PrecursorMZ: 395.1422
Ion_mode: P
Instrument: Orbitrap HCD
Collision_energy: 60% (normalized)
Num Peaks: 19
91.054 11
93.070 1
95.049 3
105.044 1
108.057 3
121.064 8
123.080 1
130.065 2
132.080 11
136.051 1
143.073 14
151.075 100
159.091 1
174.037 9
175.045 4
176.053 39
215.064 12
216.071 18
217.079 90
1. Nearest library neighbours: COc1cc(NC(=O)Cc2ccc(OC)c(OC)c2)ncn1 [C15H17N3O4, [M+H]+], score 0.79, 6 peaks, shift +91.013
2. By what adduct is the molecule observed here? [M+H]+
3. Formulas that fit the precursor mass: C22H22N2O3S (-0.5 ppm), C9H25Cl2FN10S (+1.0 ppm), C11H27FN4O6S2 (-1.7 ppm), C18H25ClF2O5 (-2.4 ppm); 73 CHNOPSFCl formulas within 5 ppm
4. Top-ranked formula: C22H22N2O3S
5. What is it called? 2-(3,5-DIMETHOXYPHENYL)-1-[5-(2-METHYL-1,3-THIAZOL-4-YL)-2,3-DIHYDRO-1H-INDOL-1-YL]ETHAN-1-ONE
6. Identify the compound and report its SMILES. s1cc(-c2ccc3c(c2)CCN3C(=O)Cc2cc(OC)cc(OC)c2)nc1C
